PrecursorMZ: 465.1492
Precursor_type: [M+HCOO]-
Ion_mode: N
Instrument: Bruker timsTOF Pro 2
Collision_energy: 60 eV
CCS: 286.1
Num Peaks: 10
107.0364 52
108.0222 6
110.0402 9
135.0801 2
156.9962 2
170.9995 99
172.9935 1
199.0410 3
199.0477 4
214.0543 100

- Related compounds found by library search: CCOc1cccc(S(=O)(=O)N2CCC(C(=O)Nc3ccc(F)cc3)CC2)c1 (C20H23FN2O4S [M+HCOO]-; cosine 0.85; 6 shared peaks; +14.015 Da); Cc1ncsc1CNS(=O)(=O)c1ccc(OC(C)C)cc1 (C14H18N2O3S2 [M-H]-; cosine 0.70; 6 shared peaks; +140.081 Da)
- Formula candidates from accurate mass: C24H21F5O (-0.6 ppm), C21H25FN2O4S (-2.2 ppm), C12H30FN6O3PS2 (-7.7 ppm), C15H27ClF2N2O7 (+8.4 ppm), C14H23Cl2FN10 (+9.9 ppm); 192 CHNOPSFCl formulas within 10 ppm
- Formula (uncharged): C21H25FN2O4S
- Exercise: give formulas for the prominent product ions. 214.0543 C9H12NO3S-; 170.9995 C6H5NO3S-; 110.0402 C6H5FN-
- Name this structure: N-(4-fluorophenyl)-1-(4-propoxybenzenesulfonyl)piperidine-4-carboxamide
- Annotated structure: CCCOc1ccc(S(=O)(=O)N2CCC(C(=O)Nc3ccc(F)cc3)CC2)cc1
